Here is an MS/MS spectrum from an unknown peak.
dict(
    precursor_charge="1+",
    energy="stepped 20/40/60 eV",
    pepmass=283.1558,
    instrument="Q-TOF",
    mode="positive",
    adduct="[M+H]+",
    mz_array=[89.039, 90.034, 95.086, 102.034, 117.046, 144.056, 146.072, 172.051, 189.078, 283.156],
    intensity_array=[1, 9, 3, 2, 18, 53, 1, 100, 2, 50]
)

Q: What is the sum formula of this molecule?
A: C16H18N4O
Q: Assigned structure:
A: [nH]1ncnc1-c1cccc(C(=O)N2CCCC2C2CC2)c1
